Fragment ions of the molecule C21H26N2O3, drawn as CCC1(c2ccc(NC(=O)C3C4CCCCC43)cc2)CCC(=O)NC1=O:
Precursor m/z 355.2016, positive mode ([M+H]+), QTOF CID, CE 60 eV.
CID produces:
# high
67.055 [C5H7+] 79.055 [C6H7+] 95.086 [C7H11+] 123.081 [C8H11O+] 131.073 [C9H9N+] 132.080 [C9H10N+] 146.097 [C10H12N+] 160.113 [C11H14N+]
